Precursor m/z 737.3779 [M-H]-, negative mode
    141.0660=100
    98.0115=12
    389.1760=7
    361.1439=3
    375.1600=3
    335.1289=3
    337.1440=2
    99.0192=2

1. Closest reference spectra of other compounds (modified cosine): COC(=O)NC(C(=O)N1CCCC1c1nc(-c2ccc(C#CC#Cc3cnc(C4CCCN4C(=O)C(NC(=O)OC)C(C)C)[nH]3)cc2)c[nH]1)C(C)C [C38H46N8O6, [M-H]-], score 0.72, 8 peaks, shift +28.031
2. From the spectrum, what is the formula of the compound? C40H50N8O6
3. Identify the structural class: Carboxylic acids and derivatives / Amino acids, peptides, and analogues
4. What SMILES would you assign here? COC(=O)NC(C(=O)N1CCCC1c1ncc(-c2ccc(-c3ccc(-c4cnc(C5CCCN5C(=O)C(NC(=O)OC)C(C)C)[nH]4)cc3)cc2)[nH]1)C(C)C
5. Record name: Daclatasvir
6. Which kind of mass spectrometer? Orbitrap ID-X
7. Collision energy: NCE 60
